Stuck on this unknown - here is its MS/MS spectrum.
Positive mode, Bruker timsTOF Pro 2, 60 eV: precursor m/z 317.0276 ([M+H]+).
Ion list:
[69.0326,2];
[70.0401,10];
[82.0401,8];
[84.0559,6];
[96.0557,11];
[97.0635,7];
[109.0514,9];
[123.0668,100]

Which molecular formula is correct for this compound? C11H10ClFN4O2S
Which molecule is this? 4-(2-chloro-5-fluorobenzenesulfonyl)-4H,5H,6H,7H-[1,2,4]triazolo[1,5-a]pyrimidine
2D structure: O=S(=O)(c1cc(F)ccc1Cl)N1CCCn2ncnc21
